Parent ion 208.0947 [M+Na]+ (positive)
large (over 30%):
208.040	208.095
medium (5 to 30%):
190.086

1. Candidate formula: C9H15NO3
2. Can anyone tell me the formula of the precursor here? C9H15NNaO3+
3. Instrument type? Orbitrap ID-X
4. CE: NCE 30%
